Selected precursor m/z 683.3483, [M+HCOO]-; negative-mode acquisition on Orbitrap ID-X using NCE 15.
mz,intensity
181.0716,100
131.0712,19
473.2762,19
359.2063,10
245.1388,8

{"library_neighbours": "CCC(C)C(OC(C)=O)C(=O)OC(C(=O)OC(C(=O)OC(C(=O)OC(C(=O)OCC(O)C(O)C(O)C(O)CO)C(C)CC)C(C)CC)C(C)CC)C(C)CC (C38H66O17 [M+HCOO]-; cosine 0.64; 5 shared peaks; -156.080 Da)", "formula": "C30H54O14", "fragments": "473.2762 C24H41O9-, 181.0716 C6H13O6-, 131.0712 C6H11O3-", "class": "Depsipeptides", "smiles": "CCC(C)C(O)C(=O)OC(C(=O)OC(C(=O)OC(C(=O)OCC(O)C(O)C(O)C(O)CO)C(C)CC)C(C)CC)C(C)CC"}
